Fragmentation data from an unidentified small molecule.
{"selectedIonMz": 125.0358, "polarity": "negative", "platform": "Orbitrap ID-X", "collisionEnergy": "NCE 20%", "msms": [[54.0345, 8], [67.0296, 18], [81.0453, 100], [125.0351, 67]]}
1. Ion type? [M-H]-
2. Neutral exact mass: 126.0429
3. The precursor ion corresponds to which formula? C5H5N2O2-
4. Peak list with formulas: 81.0453 C4H5N2-; 67.0296 C3H3N2-
5. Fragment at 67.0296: C3H3N2-
6. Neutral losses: CO2 (carbon dioxide) to 81.0453
7. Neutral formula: C5H6N2O2
8. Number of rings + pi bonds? 4
9. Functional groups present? carboxylic acid; pyrazole
10. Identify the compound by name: 2-(1H-Pyrazol-1-Yl)Acetic Acid
11. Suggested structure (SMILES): O=C(O)Cn1cccn1
